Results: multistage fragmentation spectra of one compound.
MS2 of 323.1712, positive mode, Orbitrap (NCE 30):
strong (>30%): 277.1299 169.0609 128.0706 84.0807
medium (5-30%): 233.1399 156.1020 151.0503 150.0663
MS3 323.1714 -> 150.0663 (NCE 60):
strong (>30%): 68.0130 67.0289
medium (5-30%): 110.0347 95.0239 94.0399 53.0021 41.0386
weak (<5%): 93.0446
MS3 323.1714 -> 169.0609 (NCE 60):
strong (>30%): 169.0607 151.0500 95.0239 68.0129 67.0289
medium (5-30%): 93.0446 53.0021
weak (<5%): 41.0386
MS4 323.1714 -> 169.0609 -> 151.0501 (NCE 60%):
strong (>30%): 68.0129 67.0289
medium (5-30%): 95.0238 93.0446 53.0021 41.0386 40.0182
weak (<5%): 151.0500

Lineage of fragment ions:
C15H23N4O4+ -(C8H15NO3)-> C7H8N3O+
C15H23N4O4+ -(C8H14N2O)-> C7H9N2O3+ -(H2O)-> C7H7N2O2+
adduct: [M+H]+
formula: C15H22N4O4
smiles: CCOC(=O)N1CCC(NC(=O)c2cc3n(n2)CCCO3)CC1
